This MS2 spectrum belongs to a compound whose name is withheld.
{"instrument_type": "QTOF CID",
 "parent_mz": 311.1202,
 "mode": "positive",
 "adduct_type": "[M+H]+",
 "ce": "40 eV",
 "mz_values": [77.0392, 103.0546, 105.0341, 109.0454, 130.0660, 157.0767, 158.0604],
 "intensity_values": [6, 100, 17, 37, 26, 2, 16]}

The [M+H]+ assignment implies a neutral mass of 311.1202 - 1.0073 = 310.1129 Da.
Formula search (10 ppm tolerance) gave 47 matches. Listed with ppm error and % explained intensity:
C15H16F2N2O3 +0.1 ppm, 100%
C11H15FN8S +1.6 ppm, 100%
C18H15FN2O2 +3.8 ppm, 100%
C8H13F3N8O2 +5.1 ppm, 100%
C13H13F3N6 -7.9 ppm, 100%
Both C18H15FN2O2 and C13H13F3N6 annotate the same product ions, yet the formula is C18H15FN2O2 (+3.8 ppm, RDBE 12).
Fragment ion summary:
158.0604 C10H8NO+, loss of C8H8FNO
109.0454 C7H6F+, loss of C11H10N2O2; fluorobenzyl
103.0546 C8H7+, loss of C10H9FN2O2
Candidate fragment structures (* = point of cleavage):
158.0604 *Cc1coc(-c2ccccc2)n1
109.0454 *Cc1ccccc1F
Answer: C18H15FN2O2, O=C(Cc1ccccc1F)NCc1coc(-c2ccccc2)n1
Alternative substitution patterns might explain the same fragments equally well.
